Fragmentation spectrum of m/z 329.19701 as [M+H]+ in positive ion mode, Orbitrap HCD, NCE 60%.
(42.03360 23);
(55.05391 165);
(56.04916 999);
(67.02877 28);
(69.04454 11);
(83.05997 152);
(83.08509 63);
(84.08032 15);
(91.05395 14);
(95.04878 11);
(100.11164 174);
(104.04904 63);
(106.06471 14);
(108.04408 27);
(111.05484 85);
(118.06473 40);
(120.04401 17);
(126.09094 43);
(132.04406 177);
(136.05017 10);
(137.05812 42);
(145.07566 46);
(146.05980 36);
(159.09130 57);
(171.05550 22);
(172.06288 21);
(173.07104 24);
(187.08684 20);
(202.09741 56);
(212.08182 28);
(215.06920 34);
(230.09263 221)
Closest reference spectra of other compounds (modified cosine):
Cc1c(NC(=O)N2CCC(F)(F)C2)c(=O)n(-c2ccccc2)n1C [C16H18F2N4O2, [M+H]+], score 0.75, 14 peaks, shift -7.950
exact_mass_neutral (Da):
328.1899
What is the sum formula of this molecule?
C18H24N4O2
MS2 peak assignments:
230.09263 C12H12N3O2+, 100.11164 C6H14N+, 83.05997 C4H7N2+, 56.04916 C3H6N+, 55.05391 C4H7+
Rings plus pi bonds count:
9
SMILES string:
Cc1c(NC(=O)N2CCC(C)CC2)c(=O)n(-c2ccccc2)n1C
